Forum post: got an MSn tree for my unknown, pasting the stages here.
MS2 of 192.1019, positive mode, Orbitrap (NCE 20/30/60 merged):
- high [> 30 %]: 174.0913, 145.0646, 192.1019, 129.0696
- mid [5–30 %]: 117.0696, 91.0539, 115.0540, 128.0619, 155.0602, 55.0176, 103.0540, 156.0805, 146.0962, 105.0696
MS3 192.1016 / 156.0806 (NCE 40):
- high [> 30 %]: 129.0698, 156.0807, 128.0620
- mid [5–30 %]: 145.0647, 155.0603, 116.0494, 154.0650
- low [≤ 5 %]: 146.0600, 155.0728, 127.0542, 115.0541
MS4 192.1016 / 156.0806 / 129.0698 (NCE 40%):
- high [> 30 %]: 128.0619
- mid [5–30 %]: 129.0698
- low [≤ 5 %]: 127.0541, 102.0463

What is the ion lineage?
C11H14NO2+, minus H4O2 gives C11H10N+, minus CHN gives C10H9+
Q: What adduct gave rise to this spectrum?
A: [M+H]+
Q: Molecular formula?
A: C11H13NO2
Q: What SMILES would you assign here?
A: C1(c2ccccc2)CNCC1C(=O)O
